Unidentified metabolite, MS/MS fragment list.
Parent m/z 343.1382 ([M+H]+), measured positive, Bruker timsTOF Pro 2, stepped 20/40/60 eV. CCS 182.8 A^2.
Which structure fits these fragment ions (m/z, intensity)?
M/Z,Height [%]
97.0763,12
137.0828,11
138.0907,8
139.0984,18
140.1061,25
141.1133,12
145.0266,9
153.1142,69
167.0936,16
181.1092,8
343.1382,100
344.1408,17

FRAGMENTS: 145.0266 C7H4F3+; 139.0984 C6H11N4+
FORMULA: C15H17F3N4O2
RDBE: 8
SMILES: CC(C)c1nc(NC(=O)COc2ccc(C(F)(F)F)cc2)n(C)n1
